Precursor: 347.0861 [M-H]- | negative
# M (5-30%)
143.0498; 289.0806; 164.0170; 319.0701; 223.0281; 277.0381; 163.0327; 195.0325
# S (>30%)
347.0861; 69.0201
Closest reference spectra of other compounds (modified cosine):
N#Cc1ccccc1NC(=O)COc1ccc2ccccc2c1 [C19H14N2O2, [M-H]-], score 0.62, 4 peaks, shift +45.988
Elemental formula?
C20H16N2O2S
PRECURSOR_FORMULA:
C20H15N2O2S-
Instrument:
Orbitrap ID-X
Energy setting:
NCE 20
